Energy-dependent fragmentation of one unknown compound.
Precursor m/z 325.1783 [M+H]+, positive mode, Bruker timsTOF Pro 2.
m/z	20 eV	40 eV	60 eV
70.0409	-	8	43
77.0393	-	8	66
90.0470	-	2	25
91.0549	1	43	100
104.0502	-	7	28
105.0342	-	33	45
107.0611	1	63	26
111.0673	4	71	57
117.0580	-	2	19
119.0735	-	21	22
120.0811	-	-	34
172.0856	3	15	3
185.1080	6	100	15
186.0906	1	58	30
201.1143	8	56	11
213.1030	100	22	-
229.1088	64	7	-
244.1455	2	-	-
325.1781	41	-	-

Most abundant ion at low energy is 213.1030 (C13H13N2O+); at high energy it is 91.0549 (C7H7+).
fragments: 229.1088 C12H13N4O+; 213.1030 C13H13N2O+; 201.1143 C11H13N4+; 185.1080 C12H13N2+; 120.0811 C8H10N+; 119.0735 C8H9N+; 117.0580 C8H7N+; 111.0673 C4H7N4+
formula: C17H20N6O
smiles: Cc1cc(C)n(Cc2ccc(C(=O)N(C)Cc3nnc[nH]3)cc2)n1
name: 4-[(3,5-dimethyl-1H-pyrazol-1-yl)methyl]-N-methyl-N-[(4H-1,2,4-triazol-3-yl)methyl]benzamide
